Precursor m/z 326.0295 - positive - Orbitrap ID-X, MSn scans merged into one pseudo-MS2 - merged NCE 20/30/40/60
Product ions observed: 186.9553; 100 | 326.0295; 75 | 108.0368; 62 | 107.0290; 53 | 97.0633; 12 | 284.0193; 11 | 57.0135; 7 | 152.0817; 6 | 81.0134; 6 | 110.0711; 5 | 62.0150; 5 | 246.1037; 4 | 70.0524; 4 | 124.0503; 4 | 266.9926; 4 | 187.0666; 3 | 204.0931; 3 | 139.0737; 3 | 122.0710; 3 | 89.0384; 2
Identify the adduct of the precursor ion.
[M+H]+
Which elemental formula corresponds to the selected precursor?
C13H14BrFN3O+
Major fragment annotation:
186.9553 C7H5BrF+; 108.0368 C7H5F+; 107.0290 C7H4F+
m/z 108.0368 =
C7H5F+
What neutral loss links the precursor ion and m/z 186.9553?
C6H9N3O
Composition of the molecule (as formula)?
C13H13BrFN3O
Tentative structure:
CC(=O)N(Cc1cc(F)ccc1Br)c1cnn(C)c1
